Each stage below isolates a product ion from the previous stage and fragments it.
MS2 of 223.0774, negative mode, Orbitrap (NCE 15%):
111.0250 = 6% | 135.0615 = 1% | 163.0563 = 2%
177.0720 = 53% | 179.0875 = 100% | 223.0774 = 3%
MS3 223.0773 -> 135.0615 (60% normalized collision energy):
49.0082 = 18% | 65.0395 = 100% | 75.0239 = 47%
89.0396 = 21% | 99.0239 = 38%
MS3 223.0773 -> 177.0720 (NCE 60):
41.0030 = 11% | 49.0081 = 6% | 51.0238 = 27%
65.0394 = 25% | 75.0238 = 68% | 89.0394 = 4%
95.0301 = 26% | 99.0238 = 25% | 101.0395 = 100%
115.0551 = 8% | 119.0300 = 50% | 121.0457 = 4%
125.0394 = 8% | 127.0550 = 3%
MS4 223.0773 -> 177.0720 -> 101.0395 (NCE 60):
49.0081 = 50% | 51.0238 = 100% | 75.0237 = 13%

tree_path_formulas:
C12H12FO3- -(C3H4O3)-> C9H8F-
C12H12FO3- -(CH2O2)-> C11H10FO- -(C3H5FO)-> C8H5-
Adduct: [M-H]-
Formula: C12H13FO3
Smiles: O=C(O)C1(c2cccc(F)c2)CCOCC1
